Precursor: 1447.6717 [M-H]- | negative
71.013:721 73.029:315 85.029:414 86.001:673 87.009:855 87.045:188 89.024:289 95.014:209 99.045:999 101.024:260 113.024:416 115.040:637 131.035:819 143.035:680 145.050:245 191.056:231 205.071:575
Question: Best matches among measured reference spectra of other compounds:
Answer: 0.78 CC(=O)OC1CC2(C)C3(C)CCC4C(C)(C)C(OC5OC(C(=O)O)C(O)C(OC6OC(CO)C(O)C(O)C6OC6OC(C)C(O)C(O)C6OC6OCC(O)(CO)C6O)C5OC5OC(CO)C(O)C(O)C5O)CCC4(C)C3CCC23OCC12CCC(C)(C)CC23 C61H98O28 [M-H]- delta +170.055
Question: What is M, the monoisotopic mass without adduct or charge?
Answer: 1448.6824
Question: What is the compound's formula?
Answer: C69H108O32
Question: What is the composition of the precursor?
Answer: C69H107O32-
Question: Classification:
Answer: Terpene glycosides
Question: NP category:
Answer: Terpenoids / Triterpenoids / Oleanane triterpenoids
Question: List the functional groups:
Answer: carboxylic acid, ester, alcohol, glycoside
Question: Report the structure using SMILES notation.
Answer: CC=C(C)C(=O)OC1C(OC(=O)C(C)=CC)C23C(O)CC4(C)C5(C)CCC6C(C)(C)C(OC7OC(C(=O)O)C(O)C(OC8OC(CO)C(O)C(O)C8OC8OC(C)C(O)C(O)C8OC8OCC(O)C(O)C8O)C7OC7OC(CO)C(O)C(O)C7O)CCC6(C)C5CCC4(OC2O)C3CC1(C)C
Question: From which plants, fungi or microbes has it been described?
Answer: Maesa japonica
Question: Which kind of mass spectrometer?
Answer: Orbitrap ID-X, MSn scans merged into one pseudo-MS2
Question: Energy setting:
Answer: merged NCE 20/40/45/60
